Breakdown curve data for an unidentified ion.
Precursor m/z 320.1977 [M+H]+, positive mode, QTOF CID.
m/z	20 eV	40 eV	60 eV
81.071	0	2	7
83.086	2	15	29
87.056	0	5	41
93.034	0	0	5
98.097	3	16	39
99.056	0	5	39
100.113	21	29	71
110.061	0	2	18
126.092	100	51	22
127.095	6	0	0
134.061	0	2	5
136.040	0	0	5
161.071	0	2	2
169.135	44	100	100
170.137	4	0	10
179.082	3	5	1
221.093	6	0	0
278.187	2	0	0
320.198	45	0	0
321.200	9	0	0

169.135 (C9H17N2O+) becomes the base peak at high energy, while 126.092 (C7H12NO+) holds that role at low energy.
fragments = 169.135 C9H17N2O+; 126.092 C7H12NO+; 110.061 C6H8NO+; 100.113 C6H14N+; 99.056 C4H7N2O+; 98.097 C6H12N+; 87.056 C3H7N2O+; 83.086 C6H11+
formula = C17H25N3O3
smiles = CC(=O)Nc1cccc(OCCNC(=O)N2CCCCC2C)c1
name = N-[2-(3-acetamidophenoxy)ethyl]-2-methylpiperidine-1-carboxamide
